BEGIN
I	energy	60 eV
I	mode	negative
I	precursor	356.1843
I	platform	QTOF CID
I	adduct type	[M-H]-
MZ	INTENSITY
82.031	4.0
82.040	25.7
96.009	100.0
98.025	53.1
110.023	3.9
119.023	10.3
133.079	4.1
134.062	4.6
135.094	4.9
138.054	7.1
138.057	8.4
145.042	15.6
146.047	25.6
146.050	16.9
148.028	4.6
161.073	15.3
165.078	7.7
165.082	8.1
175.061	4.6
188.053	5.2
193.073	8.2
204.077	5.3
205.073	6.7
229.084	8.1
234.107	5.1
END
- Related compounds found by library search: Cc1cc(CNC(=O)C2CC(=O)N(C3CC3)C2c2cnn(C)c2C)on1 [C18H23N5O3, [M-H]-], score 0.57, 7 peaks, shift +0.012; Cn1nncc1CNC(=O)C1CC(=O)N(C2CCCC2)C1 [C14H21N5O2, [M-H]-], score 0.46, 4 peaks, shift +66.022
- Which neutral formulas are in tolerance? C17H23N7O2 (+0.7 ppm), C14H24FN7O3 (-2.5 ppm), C10H28FN9S2 (+6.3 ppm), C16H30ClF2NO3 (+9.4 ppm); 42 CHNOPSFCl formulas within 10 ppm
- Molecular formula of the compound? C17H23N7O2
- What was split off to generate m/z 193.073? C9H13N3
- What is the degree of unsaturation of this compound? 10
- Structure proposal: Cc1c(C2C(C(=O)NCc3cnnn3C)CC(=O)N2C2CC2)cnn1C
